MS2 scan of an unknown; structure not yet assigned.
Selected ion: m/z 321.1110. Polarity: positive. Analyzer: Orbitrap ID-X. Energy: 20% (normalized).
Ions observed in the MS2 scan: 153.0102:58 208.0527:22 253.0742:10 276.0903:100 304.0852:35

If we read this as [M+H]+, the neutral should be 321.1110 - 1.0073 = 320.1037 Da.
Filtering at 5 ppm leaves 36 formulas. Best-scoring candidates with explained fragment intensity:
C14H17N4O3P -0.3 ppm, 100%
C15H17ClN4O2 -0.9 ppm, 100%
C13H13FN6O3 +1.3 ppm, 100%
Same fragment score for C15H17ClN4O2 and C14H17N4O3P; reported formula C15H17ClN4O2 (error -0.9 ppm, RDBE 9).
Peak-by-peak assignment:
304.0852 C15H15ClN3O2+, loss of ammonia (H3N)
276.0903 C14H15ClN3O+, loss of formamide (or NH3 + CO) (CH3NO)
253.0742 C12H14ClN2O2+, loss of C3H4N2
208.0527 C11H11ClNO+, loss of C4H7N3O
153.0102 C8H6ClO+, loss of C7H12N4O
The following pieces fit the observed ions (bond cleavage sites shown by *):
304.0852 *C(=O)C(C)(Cn1cccn1)NC(=O)c1ccc(Cl)c(C)c1
276.0903 *C(C)(Cn1cccn1)NC(=O)c1ccc(Cl)c(C)c1
253.0742 *CC(C)(NC(=O)c1ccc(Cl)c(C)c1)C(N)=O
208.0527 *CC(*)(C)NC(=O)c1ccc(Cl)c(C)c1
Taken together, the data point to Cc1cc(C(=O)NC(C)(Cn2cccn2)C(N)=O)ccc1Cl (C15H17ClN4O2).
